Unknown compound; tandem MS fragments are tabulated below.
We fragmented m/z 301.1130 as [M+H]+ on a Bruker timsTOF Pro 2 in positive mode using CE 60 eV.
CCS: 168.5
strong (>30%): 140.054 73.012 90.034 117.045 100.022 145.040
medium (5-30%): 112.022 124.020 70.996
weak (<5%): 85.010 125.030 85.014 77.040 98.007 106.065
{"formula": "C15H16N4OS", "smiles": "Cc1cnc(C(C)(C)NC(=O)c2cccc3cn[nH]c23)s1"}
